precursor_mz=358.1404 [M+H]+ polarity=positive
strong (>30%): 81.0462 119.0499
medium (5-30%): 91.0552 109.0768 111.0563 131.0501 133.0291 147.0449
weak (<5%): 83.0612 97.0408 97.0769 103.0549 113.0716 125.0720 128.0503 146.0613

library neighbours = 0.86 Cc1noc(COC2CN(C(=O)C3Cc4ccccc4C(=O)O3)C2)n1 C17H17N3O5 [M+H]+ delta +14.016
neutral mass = 357.1325
formula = C18H19N3O5
fragments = 147.0449 C9H7O2+; 133.0291 C8H5O2+; 131.0501 C9H7O+; 119.0499 C8H7O+; 111.0563 C5H7N2O+; 109.0768 C6H9N2+; 91.0552 C7H7+; 81.0462 C4H5N2+
diagnostic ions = 91.0552 = benzyl/tropylium
smiles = CCc1noc(COC2CN(C(=O)C3Cc4ccccc4C(=O)O3)C2)n1
instrument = Bruker timsTOF Pro 2
collision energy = 40 eV
ccs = 177.9
